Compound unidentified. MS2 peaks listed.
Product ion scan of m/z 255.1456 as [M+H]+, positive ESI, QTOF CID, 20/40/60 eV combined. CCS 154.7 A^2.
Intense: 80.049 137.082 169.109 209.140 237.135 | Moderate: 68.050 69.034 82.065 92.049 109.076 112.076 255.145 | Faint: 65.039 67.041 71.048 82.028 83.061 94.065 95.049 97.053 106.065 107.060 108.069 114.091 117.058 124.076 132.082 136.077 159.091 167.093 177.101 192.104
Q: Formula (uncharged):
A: C11H18N4O3
Q: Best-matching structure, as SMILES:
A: COC1CN(C(=O)C(C)(C)O)CC1c1c[nH]nn1
